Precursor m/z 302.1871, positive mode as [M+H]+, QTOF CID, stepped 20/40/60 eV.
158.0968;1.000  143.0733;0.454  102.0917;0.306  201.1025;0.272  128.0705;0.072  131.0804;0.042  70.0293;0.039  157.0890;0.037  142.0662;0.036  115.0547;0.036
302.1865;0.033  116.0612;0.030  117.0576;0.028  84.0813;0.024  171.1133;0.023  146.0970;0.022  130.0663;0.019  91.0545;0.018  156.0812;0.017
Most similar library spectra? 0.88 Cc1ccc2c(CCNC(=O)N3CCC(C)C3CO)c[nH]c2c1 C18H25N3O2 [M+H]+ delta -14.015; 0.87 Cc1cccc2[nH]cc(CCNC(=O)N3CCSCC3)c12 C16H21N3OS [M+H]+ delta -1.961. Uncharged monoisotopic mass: 301.1790. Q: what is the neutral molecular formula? C17H23N3O2. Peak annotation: 158.0968 C11H12N+; 143.0733 C10H9N+; 102.0917 C5H12NO+. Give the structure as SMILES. c1(CCNC(=O)N2CCOC(C)C2)c[nH]c2cccc(C)c12.
